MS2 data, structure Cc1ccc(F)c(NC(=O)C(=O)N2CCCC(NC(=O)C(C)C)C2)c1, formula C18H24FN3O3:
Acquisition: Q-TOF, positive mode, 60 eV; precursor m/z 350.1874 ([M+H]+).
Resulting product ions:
dominant [above 30% of base peak]: 84.081 [C5H10N+]. intermediate [5-30%]: 67.054 [C5H7+] 77.039 [C6H5+] 82.029 [C4H4NO+] 82.065 [C5H8N+] 97.045 [C6H6F+] 104.050 [C7H6N+] 110.060 [C6H8NO+] 124.056 [C7H7FN+] 127.087 [C6H11N2O+]. minor [below 5%]: 70.065 [C4H8N+] 99.092 [C5H11N2+] 100.076 [C5H10NO+] 106.065 [C7H8N+] 126.072 [C7H9FN+] 152.051 [C8H7FNO+].
